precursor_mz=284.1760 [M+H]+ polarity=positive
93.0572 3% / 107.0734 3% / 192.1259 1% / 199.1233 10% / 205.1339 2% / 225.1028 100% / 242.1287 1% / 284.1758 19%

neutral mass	283.1685
formula	C17H21N3O
name	2-methyl-N-(propan-2-yl)-4-{[(pyridin-4-yl)methyl]amino}benzamide
smiles	Cc1cc(NCc2ccncc2)ccc1C(=O)NC(C)C
instrument	Bruker timsTOF Pro 2
collision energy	20 eV
ccs	180.6
